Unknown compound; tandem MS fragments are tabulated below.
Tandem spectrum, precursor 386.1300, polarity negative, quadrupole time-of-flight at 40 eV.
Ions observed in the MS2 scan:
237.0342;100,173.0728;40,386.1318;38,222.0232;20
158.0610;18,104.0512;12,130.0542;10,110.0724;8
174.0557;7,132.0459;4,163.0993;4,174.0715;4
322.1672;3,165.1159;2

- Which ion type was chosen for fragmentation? [M-H]-
- what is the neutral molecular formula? C18H21N5O3S
- SMILES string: CCc1nc2n(n1)CC(NS(=O)(=O)c1ccc(-c3coc(C)n3)cc1)CC2
